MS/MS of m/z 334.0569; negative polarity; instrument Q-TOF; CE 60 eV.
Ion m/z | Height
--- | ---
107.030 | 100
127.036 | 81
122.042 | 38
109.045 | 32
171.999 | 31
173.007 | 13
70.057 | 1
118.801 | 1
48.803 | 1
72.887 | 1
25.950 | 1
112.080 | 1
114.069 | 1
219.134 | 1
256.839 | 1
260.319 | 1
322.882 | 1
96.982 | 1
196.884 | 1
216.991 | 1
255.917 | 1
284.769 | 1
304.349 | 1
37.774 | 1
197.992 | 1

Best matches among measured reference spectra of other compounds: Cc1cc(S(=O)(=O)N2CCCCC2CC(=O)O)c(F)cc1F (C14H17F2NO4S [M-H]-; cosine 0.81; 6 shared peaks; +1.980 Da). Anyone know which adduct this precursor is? [M-H]-. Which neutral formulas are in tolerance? C10H10N9O3P (-0.7 ppm), C13H15F2NO5S (+0.8 ppm), C8H10F5N5O4 (-3.3 ppm), C9H11F2N7O3S (+8.8 ppm); 85 CHNOPSFCl formulas within 10 ppm. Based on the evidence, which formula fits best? C13H15F2NO5S. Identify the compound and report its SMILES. Cc1cc(S(=O)(=O)N2CCOCC2CC(=O)O)c(F)cc1F.
